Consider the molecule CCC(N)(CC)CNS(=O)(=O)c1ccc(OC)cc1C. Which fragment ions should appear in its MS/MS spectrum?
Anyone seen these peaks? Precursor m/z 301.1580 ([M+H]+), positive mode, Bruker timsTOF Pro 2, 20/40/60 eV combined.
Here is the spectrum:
77.0396:12[C6H5+] 78.0471:8[C6H6+] 83.0862:3[C6H11+] 84.0816:3[C5H10N+] 91.0552:28[C7H7+] 99.1048:2[C6H13N+] 106.0420:5[C7H6O+] 121.0656:71[C8H9O+] 137.0604:15 169.0323:3[C8H9O2S+] 185.0276:100[C8H9O3S+] 202.0539:16[C8H12NO3S+] 214.0538:4[C9H12NO3S+] 284.1327:27[C14H22NO3S+] 301.1588:9[C14H25N2O3S+]
